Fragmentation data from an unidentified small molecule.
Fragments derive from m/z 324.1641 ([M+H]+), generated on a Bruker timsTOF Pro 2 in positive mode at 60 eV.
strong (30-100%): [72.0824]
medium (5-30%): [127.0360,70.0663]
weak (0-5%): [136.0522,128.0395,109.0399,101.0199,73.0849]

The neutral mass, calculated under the [M+H]+ assumption, is 324.1641 - 1.0073 = 323.1568 Da.
25 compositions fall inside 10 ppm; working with C15H19F2N5O (+3.3 ppm; RDBE 8).
Interpretation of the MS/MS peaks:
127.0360 C7H5F2+, loss of C8H15N5O
72.0824 C4H10N+, loss of C11H10F2N4O
70.0663 C4H8N+, loss of C11H12F2N4O
Bond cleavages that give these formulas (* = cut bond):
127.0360 *Cc1cc(F)ccc1F
72.0824 *CCN(C)C
70.0663 *CCN(C)C
In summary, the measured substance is CN(C)CCn1cc(NC(=O)NCc2cc(F)ccc2F)cn1, of composition C15H19F2N5O.
